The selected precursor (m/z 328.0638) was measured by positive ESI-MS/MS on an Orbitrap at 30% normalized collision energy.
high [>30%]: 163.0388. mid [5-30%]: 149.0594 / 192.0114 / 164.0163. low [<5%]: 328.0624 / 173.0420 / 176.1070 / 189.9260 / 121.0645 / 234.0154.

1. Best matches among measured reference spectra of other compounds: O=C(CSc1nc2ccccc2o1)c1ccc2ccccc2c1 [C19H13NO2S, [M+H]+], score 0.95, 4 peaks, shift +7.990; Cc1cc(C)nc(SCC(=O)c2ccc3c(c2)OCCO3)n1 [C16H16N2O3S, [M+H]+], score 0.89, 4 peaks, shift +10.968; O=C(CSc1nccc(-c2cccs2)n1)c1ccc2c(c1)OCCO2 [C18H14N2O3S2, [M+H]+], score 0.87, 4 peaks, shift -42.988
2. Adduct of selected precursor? [M+H]+
3. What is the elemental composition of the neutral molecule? C17H13NO4S
4. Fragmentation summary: 192.0114 C9H6NO2S+; 163.0388 C9H7O3+; 149.0594 C9H9O2+
5. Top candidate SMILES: O=C(CSc1nc2ccccc2o1)c1ccc2c(c1)OCCO2
